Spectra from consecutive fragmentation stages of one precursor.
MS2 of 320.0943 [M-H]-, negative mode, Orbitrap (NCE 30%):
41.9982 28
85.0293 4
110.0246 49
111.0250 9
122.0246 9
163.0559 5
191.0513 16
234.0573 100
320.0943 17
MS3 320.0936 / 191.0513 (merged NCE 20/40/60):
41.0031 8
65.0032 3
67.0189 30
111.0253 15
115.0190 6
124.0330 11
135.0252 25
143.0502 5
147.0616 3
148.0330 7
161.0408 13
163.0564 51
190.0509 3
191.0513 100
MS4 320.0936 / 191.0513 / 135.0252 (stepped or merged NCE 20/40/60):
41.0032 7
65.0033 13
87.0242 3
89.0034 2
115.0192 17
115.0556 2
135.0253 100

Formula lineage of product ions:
C16H15FNO5-, minus C5H7NO3 gives C11H8FO2-, minus C3H4O gives C8H4FO-
1. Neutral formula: C16H16FNO5
2. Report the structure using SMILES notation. CC(CC(=O)O)NC(=O)c1ccc(COc2ccc(F)cc2)o1
3. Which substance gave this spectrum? 3-({5-[(4-fluorophenoxy)methyl]furan-2-yl}formamido)butanoic acid
